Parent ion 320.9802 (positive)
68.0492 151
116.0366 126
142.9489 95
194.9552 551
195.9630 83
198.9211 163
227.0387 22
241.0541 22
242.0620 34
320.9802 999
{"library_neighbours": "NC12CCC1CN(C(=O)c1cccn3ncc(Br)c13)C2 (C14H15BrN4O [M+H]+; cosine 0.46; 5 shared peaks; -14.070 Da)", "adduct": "[M+H]+", "formula": "C12H9BrN4S", "fragments": "242.0620 C12H10N4S+", "smiles": "Brc1ccc(-c2nn3c(C4CC4)nnc3s2)cc1", "name": "6-(4-bromophenyl)-3-cyclopropyl[1,2,4]triazolo[3,4-b][1,3,4]thiadiazole", "instrument": "Orbitrap ID-X", "collision_energy": "stepped or merged NCE 20/45/60"}
